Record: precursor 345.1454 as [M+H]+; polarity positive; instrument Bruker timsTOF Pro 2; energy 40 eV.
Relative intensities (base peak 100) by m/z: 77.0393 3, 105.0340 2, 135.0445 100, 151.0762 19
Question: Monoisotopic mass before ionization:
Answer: 344.1372
Question: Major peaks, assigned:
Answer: 151.0762 C9H11O2+, 135.0445 C8H7O2+, 77.0393 C6H5+
Question: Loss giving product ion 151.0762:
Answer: C9H10N2O3
Question: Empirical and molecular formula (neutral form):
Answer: C18H20N2O5
Question: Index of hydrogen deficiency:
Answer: 10
Question: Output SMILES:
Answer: COc1cc(CNC(=O)NCc2ccc3c(c2)OCO3)cc(OC)c1
Question: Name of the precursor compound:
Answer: 3-[(1,3-dioxaindan-5-yl)methyl]-1-[(3,5-dimethoxyphenyl)methyl]urea
